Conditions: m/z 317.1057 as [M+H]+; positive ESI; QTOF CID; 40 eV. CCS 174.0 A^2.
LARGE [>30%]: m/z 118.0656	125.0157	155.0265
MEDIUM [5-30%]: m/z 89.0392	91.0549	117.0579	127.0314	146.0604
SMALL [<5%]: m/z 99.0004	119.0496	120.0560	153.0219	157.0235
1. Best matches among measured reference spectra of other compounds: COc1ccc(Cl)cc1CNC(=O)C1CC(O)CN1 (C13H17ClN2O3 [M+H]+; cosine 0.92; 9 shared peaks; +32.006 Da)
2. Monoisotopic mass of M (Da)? 316.0979
3. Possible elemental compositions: C12H20ClF3N2S (-1.1 ppm), C14H20O6S (+1.2 ppm), C17H17ClN2O2 (+1.8 ppm), C18H12N4O2 (+7.6 ppm), C12H14F6N2O (-8.3 ppm); 60 CHNOPSFCl formulas within 10 ppm
4. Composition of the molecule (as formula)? C17H17ClN2O2
5. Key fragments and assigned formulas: 155.0265 C8H8ClO+; 146.0604 C9H8NO+; 127.0314 C7H8Cl+; 125.0157 C7H6Cl+; 118.0656 C8H8N+; 117.0579 C8H7N+; 91.0549 C7H7+; 89.0392 C7H5+
6. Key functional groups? amide, methoxy, benzene ring, pyridine, aryl chloride
7. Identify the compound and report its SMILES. c1ccc(Cl)c(OC)c1CNC(=O)C1CCc2cccnc21
